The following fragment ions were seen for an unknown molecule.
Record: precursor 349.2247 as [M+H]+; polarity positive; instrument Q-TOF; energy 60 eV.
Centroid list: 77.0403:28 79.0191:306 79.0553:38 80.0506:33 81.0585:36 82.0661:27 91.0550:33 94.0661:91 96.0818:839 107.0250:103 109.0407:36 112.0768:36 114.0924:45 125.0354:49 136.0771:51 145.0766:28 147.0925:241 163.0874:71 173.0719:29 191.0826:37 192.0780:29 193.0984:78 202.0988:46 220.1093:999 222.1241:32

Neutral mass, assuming [M+H]+: 349.2247 - 1.0073 = 348.2174 Da.
Mass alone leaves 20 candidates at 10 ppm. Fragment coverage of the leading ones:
C16H33N2O4P -1.1 ppm, 67%
C11H28N10OS +1.7 ppm, 85%
C18H28N4O3 +3.7 ppm, 100%
C16H30F2N4S +4.3 ppm, 75%
C13H29ClN8O +6.1 ppm, 71%
Result: C18H28N4O3 explains the most MS/MS signal at +3.7 ppm, RDBE 7.
Given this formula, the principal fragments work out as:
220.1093 C11H14N3O2+, loss of C7H15NO
193.0984 C10H13N2O2+, loss of C8H16N2O
163.0874 C9H11N2O+, loss of C9H18N2O2
147.0925 C9H11N2+, loss of C9H18N2O3
136.0771 C8H10NO+, loss of C10H19N3O2
107.0250 C5H3N2O+, loss of C13H26N2O2
96.0818 C6H10N+, loss of C12H19N3O3
94.0661 C6H8N+, loss of C12H21N3O3
79.0191 C5H3O+, loss of C13H26N4O2
The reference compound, CNC(=O)c1cc2n(n1)CC1(CCN(C(=O)CC(C)(C)C)CC1)OC2, has the formula C18H28N4O3.
